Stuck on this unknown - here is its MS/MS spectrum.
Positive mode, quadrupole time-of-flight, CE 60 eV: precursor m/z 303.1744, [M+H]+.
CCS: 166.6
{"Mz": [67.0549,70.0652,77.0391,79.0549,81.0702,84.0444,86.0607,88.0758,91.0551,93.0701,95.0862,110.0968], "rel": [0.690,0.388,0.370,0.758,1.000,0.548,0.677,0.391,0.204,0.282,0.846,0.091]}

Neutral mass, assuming [M+H]+: 303.1744 - 1.0073 = 302.1671 Da.
Formula: C14H26N2O3S, +2.3 ppm, RDBE 3 (one of 19 candidates at 10 ppm).
Identify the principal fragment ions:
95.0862 C7H11+, loss of C7H16N2O3S
88.0758 C4H10NO+, loss of C10H17NO2S
86.0607 C4H8NO+, loss of C10H19NO2S
84.0444 C4H6NO+, loss of C10H21NO2S
81.0702 C6H9+, loss of C8H18N2O3S
79.0549 C6H7+, loss of C8H20N2O3S
77.0391 C6H5+, loss of C8H22N2O3S
70.0652 C4H8N+, loss of C10H19NO3S; pyrrolinium (proline/pyrrolidine immonium)
67.0549 C5H7+, loss of C9H20N2O3S
Match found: C14H26N2O3S / O=S(=O)(N1CCOCC1)N1CCCC1C1CCCCC1
